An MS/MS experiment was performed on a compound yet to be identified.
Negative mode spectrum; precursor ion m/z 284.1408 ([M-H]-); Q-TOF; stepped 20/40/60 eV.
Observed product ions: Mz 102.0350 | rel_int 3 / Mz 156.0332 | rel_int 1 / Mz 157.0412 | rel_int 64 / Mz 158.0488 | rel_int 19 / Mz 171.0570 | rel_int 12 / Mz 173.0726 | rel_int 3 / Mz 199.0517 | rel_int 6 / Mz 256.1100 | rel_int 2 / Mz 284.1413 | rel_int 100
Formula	C16H19N3O2
Rdbe	9
Smiles	N#Cc1c2c(cn(CC(=O)NCC3CCC3)c1=O)CCC2
